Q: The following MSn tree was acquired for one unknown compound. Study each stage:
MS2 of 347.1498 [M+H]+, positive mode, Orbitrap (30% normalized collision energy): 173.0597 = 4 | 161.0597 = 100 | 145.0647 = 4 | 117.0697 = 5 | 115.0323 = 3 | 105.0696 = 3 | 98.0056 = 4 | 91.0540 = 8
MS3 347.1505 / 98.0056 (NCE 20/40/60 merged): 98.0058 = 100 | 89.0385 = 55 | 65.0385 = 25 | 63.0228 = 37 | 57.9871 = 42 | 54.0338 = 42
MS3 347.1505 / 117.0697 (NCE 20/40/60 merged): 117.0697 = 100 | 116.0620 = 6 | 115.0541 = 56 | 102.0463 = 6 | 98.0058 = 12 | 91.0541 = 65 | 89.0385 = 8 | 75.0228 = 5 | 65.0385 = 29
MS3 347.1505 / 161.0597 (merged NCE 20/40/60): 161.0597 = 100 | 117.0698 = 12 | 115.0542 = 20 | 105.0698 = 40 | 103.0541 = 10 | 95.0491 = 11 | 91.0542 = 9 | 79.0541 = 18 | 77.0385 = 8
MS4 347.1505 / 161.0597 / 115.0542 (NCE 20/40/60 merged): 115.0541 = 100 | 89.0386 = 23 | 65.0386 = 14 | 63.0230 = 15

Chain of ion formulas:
C20H19N4O2+, minus C11H10N4O2 gives C9H9+
C20H19N4O2+, minus C10H10N4 gives C10H9O2+, minus CH2O2 gives C9H7+
Q: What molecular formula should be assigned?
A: C20H18N4O2
Q: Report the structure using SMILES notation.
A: Cc1ccc2c(Cn3nnnc3CCc3ccccc3)cc(=O)oc2c1
